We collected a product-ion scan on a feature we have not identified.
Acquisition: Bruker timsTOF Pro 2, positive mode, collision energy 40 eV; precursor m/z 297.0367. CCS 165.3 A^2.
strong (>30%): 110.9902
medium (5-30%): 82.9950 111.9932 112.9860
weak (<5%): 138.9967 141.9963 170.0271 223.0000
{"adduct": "[M+H]+", "neutral_mass": "296.0289", "precursor_ion": "C12H13N2O3S2+", "fragments": "141.9963 C5H4NO2S+, 110.9902 C5H3OS+, 82.9950 C4H3S+", "formula": "C12H12N2O3S2", "rdbe": "8", "groups": "ester, amide, thiophene, thiazole", "smiles": "CCOC(=O)c1csc(CNC(=O)c2ccsc2)n1"}
